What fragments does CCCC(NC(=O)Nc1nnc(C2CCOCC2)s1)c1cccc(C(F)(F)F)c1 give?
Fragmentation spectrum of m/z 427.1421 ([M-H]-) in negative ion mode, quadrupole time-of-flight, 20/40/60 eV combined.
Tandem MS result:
peak_list = [(72.986,5),(184.055,100,"C7H10N3OS-"),(427.142,55,"C19H22F3N4O2S-")]
